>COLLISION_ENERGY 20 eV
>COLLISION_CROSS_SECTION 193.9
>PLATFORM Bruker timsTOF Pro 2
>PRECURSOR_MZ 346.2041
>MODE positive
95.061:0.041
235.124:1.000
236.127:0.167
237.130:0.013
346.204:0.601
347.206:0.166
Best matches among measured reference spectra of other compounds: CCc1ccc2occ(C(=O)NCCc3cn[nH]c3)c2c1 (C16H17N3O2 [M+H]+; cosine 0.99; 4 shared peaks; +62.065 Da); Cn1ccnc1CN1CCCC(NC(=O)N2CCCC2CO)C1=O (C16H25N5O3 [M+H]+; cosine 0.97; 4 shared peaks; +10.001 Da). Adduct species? [M+H]+. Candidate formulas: C18H24FN5O (+1.0 ppm), C21H23N5 (+4.3 ppm), C13H30F2N3O3P (-7.1 ppm), C12H29ClFN5O3 (+7.3 ppm), C11H29FN5O4P (+7.8 ppm); 26 CHNOPSFCl formulas within 10 ppm. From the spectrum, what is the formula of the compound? C18H24FN5O. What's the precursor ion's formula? C18H25FN5O+. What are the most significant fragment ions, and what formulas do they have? 235.124 C13H16FN2O+; 95.061 C5H7N2+. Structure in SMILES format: CCN1CCN(c2ccc(C(=O)NCc3nccn3C)cc2F)CC1.
